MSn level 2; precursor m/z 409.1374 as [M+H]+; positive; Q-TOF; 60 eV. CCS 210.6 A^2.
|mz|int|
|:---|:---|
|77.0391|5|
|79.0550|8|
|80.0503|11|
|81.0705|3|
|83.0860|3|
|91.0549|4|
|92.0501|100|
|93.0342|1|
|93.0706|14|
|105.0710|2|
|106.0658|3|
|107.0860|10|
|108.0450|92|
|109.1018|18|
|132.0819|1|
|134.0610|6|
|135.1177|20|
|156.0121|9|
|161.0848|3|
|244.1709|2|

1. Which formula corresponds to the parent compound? C18H24N4O3S2
2. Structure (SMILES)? CC(CC(=O)Nc1ccc(S(=O)(=O)Nc2nncs2)cc1)C1CCCCC1
3. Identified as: 3-cyclohexyl-N-{4-[(1,3,4-thiadiazol-2-yl)sulfamoyl]phenyl}butanamide
